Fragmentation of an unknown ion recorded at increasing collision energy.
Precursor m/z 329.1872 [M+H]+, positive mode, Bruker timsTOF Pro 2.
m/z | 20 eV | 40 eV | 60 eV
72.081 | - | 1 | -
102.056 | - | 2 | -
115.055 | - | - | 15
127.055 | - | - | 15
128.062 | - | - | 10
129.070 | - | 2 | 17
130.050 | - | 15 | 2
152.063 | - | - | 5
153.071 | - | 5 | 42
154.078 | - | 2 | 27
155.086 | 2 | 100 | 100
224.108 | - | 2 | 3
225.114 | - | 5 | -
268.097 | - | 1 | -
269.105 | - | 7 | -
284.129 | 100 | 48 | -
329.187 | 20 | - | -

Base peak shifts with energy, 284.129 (C17H18NO3+) first, then 155.086 (C12H11+) at the top of the ramp.
fragments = 284.129 C17H18NO3+, 155.086 C12H11+, 154.078 C12H10+, 153.071 C12H9+, 130.050 C5H8NO3+, 129.070 C10H9+, 128.062 C10H8+, 127.055 C10H7+
formula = C19H24N2O3
smiles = OC(=O)CN(CCN(C)C)C(=O)C(C)c1ccc2ccccc2c1
